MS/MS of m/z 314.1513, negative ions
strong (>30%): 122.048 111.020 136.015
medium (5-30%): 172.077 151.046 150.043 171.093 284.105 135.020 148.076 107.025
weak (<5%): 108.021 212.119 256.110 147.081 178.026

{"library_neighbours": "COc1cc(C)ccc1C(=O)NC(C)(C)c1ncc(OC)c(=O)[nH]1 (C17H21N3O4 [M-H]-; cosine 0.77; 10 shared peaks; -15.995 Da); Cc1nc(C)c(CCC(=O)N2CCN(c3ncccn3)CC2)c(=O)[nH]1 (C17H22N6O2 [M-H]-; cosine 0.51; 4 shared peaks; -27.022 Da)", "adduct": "[M-H]-", "candidate_formulas": "C9H23ClFN7O2 (0.0 ppm), C17H21N3O3 (+0.9 ppm), C10H27ClN5O2P (-1.6 ppm), C10H26N3O6P (+8.4 ppm); 34 CHNOPSFCl formulas within 10 ppm", "formula": "C17H21N3O3", "groups": "amide, methoxy, benzene ring, pyrimidine", "smiles": "COc1cnc(C(C)(C)NC(=O)c2cc(C)cc(C)c2)[nH]c1=O", "instrument": "Bruker timsTOF Pro 2", "collision_energy": "60 eV", "ccs": "183.9"}
